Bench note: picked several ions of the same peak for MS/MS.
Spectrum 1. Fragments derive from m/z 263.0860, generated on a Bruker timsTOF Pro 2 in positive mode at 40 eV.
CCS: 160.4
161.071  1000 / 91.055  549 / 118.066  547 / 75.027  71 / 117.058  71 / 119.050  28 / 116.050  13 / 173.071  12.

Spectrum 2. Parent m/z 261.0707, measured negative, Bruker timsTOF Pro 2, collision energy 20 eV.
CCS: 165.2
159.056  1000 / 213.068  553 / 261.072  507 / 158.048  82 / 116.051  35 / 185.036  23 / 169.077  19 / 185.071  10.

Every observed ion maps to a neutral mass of 262.0787 from 263.0860 as [M+H]+, 262.0780 from 261.0707 as [M-H]-.
- Which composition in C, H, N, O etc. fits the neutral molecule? C13H14N2O2S
- Main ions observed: from the [M+H]+ precursor, 161.071 C9H9N2O+, 118.066 C8H8N+, 117.058 C8H7N+, 75.027 C3H7S+
- Any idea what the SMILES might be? C(=O)(CCSC)Nc1nc(-c2ccccc2)co1
